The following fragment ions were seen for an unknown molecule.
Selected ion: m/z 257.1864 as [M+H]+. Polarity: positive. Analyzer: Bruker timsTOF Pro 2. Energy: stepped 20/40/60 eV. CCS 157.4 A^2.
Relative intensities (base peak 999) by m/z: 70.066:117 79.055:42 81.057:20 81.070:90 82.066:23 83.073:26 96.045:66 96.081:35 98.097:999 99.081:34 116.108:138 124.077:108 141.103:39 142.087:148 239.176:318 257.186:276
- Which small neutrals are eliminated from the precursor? H2O (water) to 239.176
- MolecularFormula: C13H24N2O3
- Which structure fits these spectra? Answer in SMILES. C1CCN(C(=O)NC2CCCOCC2)CC1(C)O
- Exam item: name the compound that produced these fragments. 3-hydroxy-3-methyl-N-(oxepan-4-yl)piperidine-1-carboxamide
